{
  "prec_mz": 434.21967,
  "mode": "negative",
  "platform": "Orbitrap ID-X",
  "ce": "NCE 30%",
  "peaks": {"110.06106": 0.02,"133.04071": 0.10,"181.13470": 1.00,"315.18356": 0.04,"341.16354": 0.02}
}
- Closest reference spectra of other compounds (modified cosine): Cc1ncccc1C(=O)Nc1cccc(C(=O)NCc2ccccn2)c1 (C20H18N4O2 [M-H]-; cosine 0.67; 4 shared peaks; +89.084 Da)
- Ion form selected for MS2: [M-H]-
- Candidate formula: C24H29N5O3
- Neutral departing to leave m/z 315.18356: C7H5NO
- Which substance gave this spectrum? N3-(CYCLOPROPYLMETHYL)-N1-{4-[(PHENYLCARBAMOYL)AMINO]PHENYL}PIPERIDINE-1,3-DICARBOXAMIDE
- Tentative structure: O=C(Nc1ccccc1)Nc1ccc(NC(=O)N2CCCC(C(=O)NCC3CC3)C2)cc1
